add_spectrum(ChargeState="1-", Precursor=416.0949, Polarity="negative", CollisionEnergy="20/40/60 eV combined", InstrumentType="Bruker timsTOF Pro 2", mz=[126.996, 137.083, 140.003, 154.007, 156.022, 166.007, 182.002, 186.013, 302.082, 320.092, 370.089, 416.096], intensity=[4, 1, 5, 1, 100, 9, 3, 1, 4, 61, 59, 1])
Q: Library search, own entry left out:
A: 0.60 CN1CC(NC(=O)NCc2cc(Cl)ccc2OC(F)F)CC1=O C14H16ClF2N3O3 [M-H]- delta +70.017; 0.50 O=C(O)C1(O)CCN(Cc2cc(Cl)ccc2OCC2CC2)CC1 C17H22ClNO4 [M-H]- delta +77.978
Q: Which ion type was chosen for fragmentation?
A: [M+HCOO]-
Q: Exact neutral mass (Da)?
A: 371.0961
Q: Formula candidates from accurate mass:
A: C15H16ClF2N5O2 (+1.7 ppm), C11H18FN3O10 (-2.5 ppm), C11H22Cl2F3N3O3 (-6.3 ppm), C12H20ClF2N5O2S (-7.4 ppm); 120 CHNOPSFCl formulas within 10 ppm
Q: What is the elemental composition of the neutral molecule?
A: C15H16ClF2N5O2
Q: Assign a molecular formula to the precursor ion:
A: C16H17ClF2N5O4-
Q: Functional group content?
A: urea, benzene ring, aryl chloride
Q: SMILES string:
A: O=C(NCc1cc(Cl)ccc1OC(F)F)NC1CCc2ncnn2C1
Q: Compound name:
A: 1-{[5-chloro-2-(difluoromethoxy)phenyl]methyl}-3-{5H,6H,7H,8H-[1,2,4]triazolo[1,5-a]pyridin-6-yl}urea
